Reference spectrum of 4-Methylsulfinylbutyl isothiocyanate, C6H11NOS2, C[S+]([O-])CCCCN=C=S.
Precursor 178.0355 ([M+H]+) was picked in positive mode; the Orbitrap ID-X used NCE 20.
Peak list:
(119.0524;14) [C5H11OS+], (114.0371;100) [C5H8NS+], (79.0210;3) [C2H7OS+], (71.9901;17) [C2H2NS+], (55.0541;26) [C4H7+]
